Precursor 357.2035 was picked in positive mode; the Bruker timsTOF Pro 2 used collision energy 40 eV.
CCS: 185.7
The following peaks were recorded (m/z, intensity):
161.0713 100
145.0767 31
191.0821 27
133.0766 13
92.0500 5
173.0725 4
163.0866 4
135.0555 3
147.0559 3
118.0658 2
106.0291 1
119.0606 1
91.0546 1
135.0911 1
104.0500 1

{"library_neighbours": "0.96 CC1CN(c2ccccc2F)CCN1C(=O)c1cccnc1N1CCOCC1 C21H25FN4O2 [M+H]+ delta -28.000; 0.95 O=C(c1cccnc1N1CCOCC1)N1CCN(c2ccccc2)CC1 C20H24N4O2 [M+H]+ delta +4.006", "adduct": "[M+H]+", "candidate_formulas": "C18H24N6O2 (+0.4 ppm), C15H28ClF3N4 (+2.1 ppm), C15H30F2N2O3S (+4.8 ppm), C26H25F (+6.2 ppm); 48 CHNOPSFCl formulas within 10 ppm", "formula": "C18H24N6O2", "precursor_ion": "C18H25N6O2+", "fragments": "191.0821 C10H11N2O2+; 173.0725 C10H9N2O+; 163.0866 C9H11N2O+; 161.0713 C9H9N2O+; 145.0767 C9H9N2+; 135.0555 C7H7N2O+; 133.0766 C8H9N2+", "groups": "amide, pyridine, piperazine, morpholine, pyrazole", "smiles": "Cc1cc(N2CCN(C(=O)c3cccnc3N3CCOCC3)CC2)n[nH]1"}
